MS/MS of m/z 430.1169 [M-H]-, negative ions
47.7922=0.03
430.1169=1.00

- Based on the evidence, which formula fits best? C17H20F3N5O3S
- Which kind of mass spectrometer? Orbitrap ID-X
- Energy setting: 20% (normalized)
